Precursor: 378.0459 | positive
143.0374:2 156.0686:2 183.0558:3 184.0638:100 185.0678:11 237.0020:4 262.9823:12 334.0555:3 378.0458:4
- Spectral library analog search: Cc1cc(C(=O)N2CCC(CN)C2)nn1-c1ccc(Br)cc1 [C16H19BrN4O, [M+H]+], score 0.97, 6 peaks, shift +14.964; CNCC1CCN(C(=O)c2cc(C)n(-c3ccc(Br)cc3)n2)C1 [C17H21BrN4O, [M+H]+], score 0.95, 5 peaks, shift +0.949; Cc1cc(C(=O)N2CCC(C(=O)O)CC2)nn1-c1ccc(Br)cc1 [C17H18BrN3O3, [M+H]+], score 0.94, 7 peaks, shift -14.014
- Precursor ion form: [M+H]+
- Neutral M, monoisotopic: 377.0375
- Which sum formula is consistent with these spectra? C16H16BrN3O3
- What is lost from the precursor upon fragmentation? CO2 (carbon dioxide) to 334.0555
- Structure, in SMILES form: Cc1cc(C(=O)N2CCCC2C(=O)O)nn1-c1ccc(Br)cc1
- Known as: 1-[1-(4-bromophenyl)-5-methyl-1H-pyrazole-3-carbonyl]pyrrolidine-2-carboxylic acid
- Instrument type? Bruker timsTOF Pro 2
- Collision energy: 40 eV
